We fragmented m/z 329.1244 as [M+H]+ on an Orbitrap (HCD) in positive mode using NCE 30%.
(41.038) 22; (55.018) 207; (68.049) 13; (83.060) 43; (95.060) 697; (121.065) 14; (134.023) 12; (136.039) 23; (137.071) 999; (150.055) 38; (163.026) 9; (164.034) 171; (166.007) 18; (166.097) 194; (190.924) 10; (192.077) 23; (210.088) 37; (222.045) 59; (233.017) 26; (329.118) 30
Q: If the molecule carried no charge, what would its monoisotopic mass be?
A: 328.1172
Q: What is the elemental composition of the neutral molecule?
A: C16H16N4O4
Q: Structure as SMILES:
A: O=C(Nc1ccc2c(c1)OCO2)N1CC(c2nc(C3CC3)no2)C1
